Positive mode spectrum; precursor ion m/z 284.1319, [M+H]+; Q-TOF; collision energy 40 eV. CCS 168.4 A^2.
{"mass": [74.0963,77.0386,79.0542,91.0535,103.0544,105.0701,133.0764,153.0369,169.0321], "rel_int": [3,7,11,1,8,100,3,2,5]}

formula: C14H21NO3S
smiles: Cc1ccc(S(=O)(=O)CC(=O)NCC(C)C)cc1C
